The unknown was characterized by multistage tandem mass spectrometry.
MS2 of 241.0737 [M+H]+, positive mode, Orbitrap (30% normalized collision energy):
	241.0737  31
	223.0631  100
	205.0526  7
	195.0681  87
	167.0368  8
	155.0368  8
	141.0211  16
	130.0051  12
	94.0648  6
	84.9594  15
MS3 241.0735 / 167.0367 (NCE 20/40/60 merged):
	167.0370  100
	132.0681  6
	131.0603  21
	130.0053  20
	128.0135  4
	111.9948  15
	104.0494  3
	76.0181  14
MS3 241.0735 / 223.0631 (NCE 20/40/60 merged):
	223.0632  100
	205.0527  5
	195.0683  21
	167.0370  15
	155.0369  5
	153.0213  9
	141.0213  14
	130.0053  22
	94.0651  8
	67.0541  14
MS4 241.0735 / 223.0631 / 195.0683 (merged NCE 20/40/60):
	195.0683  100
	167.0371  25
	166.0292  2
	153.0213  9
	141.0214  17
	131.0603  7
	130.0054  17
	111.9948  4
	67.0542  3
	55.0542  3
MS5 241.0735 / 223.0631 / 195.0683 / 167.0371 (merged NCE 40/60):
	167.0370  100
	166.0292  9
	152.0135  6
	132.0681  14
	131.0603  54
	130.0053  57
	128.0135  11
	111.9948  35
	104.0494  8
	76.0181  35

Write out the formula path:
C11H14ClN2O2+, minus C3H6O2 gives C8H8ClN2+
C11H14ClN2O2+, minus H2O gives C11H12ClN2O+, minus CO gives C10H12ClN2+, minus C2H4 gives C8H8ClN2+
State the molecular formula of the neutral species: C11H13ClN2O2
Which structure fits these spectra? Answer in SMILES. O=C(O)C1CCCN(c2ncccc2Cl)C1
